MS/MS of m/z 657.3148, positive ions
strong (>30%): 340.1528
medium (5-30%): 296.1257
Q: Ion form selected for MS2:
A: [2M+Na]+
Q: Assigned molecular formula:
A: C18H23NO4
Q: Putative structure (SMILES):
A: COC(=O)CC1CCCN1C(=O)C1(c2ccccc2)CC(O)C1
Q: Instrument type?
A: Bruker timsTOF Pro 2
Q: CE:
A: 60 eV
Q: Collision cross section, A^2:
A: 249.8
